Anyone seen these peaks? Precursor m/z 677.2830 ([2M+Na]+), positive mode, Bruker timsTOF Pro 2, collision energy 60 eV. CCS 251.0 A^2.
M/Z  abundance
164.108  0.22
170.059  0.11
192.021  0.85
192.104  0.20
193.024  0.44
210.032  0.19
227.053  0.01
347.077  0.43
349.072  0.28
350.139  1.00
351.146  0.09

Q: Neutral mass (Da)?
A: 327.1471
Q: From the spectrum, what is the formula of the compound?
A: C19H21NO4
Q: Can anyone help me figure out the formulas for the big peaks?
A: 170.059 C11H8NO+, 164.108 C10H14NO+
Q: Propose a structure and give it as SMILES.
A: c1ccccc1C(CNC(=O)Cc1ccc(OCC)cc1)C(=O)O
